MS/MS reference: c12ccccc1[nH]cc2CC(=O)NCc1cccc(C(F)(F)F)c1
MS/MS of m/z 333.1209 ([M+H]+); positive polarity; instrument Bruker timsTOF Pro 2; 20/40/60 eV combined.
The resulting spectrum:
103.0549|0.05 / 109.0456|0.07
130.0661|1.00 / 132.0795|0.03 C9H10N+
159.0425|0.28 C8H6F3+ / 176.0688|0.11 C8H9F3N+
288.0996|0.03 / 333.1208|0.10 C18H16F3N2O+
